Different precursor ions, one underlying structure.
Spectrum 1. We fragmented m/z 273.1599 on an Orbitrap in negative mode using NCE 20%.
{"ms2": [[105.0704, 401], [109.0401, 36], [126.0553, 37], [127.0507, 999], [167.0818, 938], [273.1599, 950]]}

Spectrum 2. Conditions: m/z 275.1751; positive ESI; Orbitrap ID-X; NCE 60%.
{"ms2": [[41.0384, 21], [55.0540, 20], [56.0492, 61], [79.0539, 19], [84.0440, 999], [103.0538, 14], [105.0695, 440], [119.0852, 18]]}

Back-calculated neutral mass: 274.1672 from 273.1599 as [M-H]-; 274.1678 from 275.1751 as [M+H]+.
Elemental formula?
C16H22N2O2
Determine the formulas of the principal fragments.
from the [M-H]- precursor, 167.0818 C8H11N2O2-; 127.0507 C5H7N2O2-; 126.0553 C6H8NO2-; 109.0401 C5H5N2O-; 105.0704 C8H9-
Assigned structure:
Cc1ccccc1CC(C)(C)NC(=O)C1CCC(=O)N1
